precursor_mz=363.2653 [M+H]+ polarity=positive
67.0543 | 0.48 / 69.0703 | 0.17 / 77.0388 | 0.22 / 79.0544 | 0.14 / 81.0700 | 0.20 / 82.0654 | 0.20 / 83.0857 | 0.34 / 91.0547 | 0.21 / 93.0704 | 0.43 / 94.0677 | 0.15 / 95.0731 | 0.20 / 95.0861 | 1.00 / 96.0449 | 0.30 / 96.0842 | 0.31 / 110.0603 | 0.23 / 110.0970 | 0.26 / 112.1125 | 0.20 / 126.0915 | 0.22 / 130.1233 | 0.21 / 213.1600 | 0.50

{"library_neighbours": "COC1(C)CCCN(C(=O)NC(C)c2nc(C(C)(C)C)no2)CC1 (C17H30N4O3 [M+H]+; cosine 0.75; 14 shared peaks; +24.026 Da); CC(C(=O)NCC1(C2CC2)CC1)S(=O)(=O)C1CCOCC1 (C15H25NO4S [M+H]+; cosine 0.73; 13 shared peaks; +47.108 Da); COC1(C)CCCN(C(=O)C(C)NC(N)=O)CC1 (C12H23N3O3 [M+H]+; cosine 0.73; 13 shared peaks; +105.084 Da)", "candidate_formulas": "C20H39ClO3 (-2.1 ppm), C21H34N2O3 (+3.0 ppm), C21H34F4 (-4.5 ppm); 17 CHNOPSFCl formulas within 10 ppm", "formula": "C21H34N2O3", "fragments": "213.1600 C11H21N2O2+; 95.0861 C7H11+; 67.0543 C5H7+", "smiles": "CC(COc1ccc(C(C)(C)C)cc1)NC(=O)N1CC(C)C(C)(CO)C1", "instrument": "Bruker timsTOF Pro 2", "collision_energy": "60 eV", "ccs": "205.5"}
